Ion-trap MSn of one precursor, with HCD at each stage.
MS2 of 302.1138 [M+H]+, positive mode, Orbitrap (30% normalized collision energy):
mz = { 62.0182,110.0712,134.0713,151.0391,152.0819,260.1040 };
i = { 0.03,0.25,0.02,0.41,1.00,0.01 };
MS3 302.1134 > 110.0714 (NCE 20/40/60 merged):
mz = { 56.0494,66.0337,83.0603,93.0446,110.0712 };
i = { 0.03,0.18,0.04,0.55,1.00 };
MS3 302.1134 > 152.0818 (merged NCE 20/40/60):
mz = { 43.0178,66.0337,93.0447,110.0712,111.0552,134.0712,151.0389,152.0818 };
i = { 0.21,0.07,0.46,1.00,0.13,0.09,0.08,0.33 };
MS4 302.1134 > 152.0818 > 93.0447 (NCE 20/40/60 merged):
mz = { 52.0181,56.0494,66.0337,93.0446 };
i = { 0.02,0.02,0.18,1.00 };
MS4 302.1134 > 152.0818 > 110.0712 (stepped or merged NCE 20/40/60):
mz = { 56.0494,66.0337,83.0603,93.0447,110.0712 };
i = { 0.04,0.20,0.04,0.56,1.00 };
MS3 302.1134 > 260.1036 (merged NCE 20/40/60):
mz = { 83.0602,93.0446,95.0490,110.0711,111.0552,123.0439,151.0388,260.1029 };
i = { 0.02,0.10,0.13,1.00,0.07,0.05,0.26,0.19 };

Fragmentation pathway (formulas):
C15H16N3O4+ -(C2H2O)-> C13H14N3O3+
Formula	C15H15N3O4
Smiles	COc1ccc(Oc2ncccc2NC(C)=O)c(C(N)=O)c1
